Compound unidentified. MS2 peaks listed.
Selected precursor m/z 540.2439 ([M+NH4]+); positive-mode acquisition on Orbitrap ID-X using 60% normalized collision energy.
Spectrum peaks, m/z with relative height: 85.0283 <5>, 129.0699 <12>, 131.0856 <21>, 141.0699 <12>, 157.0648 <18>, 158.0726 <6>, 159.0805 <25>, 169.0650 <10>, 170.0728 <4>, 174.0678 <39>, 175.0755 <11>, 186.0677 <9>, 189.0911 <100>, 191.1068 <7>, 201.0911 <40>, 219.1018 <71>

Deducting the [M+NH4]+ adduct from the precursor gives 540.2439 - 18.0338 = 522.2101 Da.
The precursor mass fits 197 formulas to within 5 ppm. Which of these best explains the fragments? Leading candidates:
C26H34O11 -0.1 ppm, 100%
C20H27FN10O6 +0.3 ppm, 100%
C29H37Cl2FO3 -0.6 ppm, 100%
C21H31N8O6P -0.7 ppm, 100%
C22H31ClN8O5 -1.0 ppm, 100%
Fragment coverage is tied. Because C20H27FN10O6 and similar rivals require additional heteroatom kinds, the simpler C26H34O11 is chosen (-0.1 ppm; RDBE 10).
Peak-by-peak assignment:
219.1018 C13H15O3+, loss of C13H23NO8
201.0911 C13H13O2+, loss of C13H25NO9
189.0911 C12H13O2+, loss of C14H25NO9
174.0678 C11H10O2+, loss of C15H28NO9
159.0805 C11H11O+, loss of C15H27NO10
Cleavage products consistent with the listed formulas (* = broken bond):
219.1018 *CC1C(CO)Cc2cc(OC)c(O)cc2C1*
So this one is Isolariciresinol 9'-O-glucoside, C26H34O11, with SMILES COc1cc(C2c3cc(O)c(OC)cc3CC(CO)C2COC2OC(CO)C(O)C(O)C2O)ccc1O.
Which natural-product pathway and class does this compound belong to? Shikimates and Phenylpropanoids; Lignans; Arylnaphthalene and aryltetralin lignans
